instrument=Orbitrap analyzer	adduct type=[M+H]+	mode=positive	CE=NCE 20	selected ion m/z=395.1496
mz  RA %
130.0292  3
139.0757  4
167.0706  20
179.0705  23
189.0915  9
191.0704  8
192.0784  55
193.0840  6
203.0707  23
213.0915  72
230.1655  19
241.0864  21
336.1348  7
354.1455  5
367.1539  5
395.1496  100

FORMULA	C23H22O6
SMILES	COc1cc2c(cc1OC)C1C(=O)c3ccc4c(c3OC1CO2)C=CC(C)(C)O4
NAME	Deguelin
MAIN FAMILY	Fabaceae
